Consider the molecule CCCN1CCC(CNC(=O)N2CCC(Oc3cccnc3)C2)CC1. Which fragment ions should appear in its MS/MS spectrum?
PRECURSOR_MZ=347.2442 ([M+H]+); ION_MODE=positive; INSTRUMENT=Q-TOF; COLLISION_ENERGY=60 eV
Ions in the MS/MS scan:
<mz>78.0343 79.0550 81.0705 86.0971 92.0501 96.0451 96.0813 98.0971 106.0657 108.0448 120.0452 120.0811 133.0529 138.1286 140.1445 141.1031 148.0763 163.0510 183.1501 191.0819</mz>
<intensity>103 58 63 73 151 257 71 587 26 38 786 29 167 60 489 318 50 141 1000 25</intensity>
<ann>"C5H4N+" "C6H7+" "C6H9+" "C5H12N+" "C6H6N+" "C5H6NO+" "C6H10N+" "C6H12N+" "C7H8N+" "C6H6NO+" "C7H6NO+" "C8H10N+" "" "C9H16N+" "C9H18N+" "C7H13N2O+" "C9H10NO+" "C8H7N2O2+" "C10H19N2O+" "C10H11N2O2+"</ann>
Collision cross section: 177.5
